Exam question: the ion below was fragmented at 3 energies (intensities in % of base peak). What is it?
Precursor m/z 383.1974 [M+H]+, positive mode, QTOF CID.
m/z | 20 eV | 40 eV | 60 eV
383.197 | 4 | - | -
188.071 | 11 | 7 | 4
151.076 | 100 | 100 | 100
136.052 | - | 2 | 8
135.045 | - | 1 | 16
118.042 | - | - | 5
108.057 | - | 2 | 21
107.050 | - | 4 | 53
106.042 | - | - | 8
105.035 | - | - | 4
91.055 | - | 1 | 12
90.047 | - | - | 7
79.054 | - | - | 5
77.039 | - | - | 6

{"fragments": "188.071 C11H10NO2+; 151.076 C9H11O2+; 135.045 C8H7O2+; 108.057 C7H8O+; 107.050 C7H7O+; 91.055 C7H7+", "formula": "C22H26N2O4", "smiles": "CCN(Cc1ccc(OC)c(OC)c1)C(=O)c1ccc2c(c1)CCCC(=O)N2"}
